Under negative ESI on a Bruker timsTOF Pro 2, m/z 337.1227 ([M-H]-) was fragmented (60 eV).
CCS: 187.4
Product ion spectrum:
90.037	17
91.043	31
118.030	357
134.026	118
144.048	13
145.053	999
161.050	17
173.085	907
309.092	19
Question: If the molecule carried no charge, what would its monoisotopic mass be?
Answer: 338.1300
Question: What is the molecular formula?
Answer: C16H22N2O4S
Question: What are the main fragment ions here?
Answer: 173.085 C11H11NO-; 145.053 C9H7NO-; 118.030 C7H4NO-; 91.043 C6H5N-
Question: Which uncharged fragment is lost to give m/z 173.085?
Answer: C5H10NO3S
Question: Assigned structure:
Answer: N1(S(=O)(=O)c2ccc(NC(=O)C3CCC3)cc2)CCCC(O)C1
